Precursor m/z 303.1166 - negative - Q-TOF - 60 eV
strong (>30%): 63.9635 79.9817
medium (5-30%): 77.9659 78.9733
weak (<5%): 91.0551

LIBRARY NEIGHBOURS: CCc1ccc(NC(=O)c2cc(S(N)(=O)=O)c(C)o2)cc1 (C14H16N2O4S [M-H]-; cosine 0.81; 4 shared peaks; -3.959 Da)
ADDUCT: [M-H]-
FORMULA: C16H20N2O2S
NAME: 3-cyano-N-(1,2,3,4-tetrahydronaphthalen-1-yl)cyclopentane-1-sulfonamide
SMILES: N#CC1CCC(S(=O)(=O)NC2CCCc3ccccc32)C1
